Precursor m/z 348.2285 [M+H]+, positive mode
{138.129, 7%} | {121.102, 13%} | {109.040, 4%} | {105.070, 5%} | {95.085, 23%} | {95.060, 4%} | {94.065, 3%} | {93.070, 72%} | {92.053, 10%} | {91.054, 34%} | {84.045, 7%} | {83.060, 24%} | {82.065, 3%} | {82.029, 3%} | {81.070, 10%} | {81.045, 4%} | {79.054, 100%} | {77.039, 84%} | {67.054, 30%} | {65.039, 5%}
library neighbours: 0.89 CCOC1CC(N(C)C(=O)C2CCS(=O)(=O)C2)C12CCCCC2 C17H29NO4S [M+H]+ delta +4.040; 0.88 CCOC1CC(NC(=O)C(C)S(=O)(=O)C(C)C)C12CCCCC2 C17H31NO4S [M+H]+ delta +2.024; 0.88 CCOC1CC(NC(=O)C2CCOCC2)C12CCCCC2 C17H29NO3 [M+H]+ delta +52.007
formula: C19H29N3O3
groups: amide
smiles: CCOC1CC(NC(=O)CCc2nc(C3CC3)no2)C12CCCCC2
name: 3-(3-cyclopropyl-1,2,4-oxadiazol-5-yl)-N-{3-ethoxyspiro[3.5]nonan-1-yl}propanamide
instrument: Bruker timsTOF Pro 2
collision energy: 60 eV
ccs: 189.7
